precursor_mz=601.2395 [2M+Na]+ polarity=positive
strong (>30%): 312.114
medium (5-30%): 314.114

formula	C15H19N3OS
fragments	312.114 C15H19N3NaOS+
instrument	Bruker timsTOF Pro 2
collision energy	20 eV
ccs	232.7
